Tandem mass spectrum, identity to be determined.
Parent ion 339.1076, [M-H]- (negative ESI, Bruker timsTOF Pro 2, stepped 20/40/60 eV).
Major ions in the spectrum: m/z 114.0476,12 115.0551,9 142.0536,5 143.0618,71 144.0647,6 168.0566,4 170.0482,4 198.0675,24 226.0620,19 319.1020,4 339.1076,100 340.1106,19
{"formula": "C15H15F3N4O2", "name": "N-methyl-2-[(3-phenyl-1H-pyrazol-4-yl)formamido]-N-(2,2,2-trifluoroethyl)acetamide", "smiles": "CN(CC(F)(F)F)C(=O)CNC(=O)c1c[nH]nc1-c1ccccc1"}
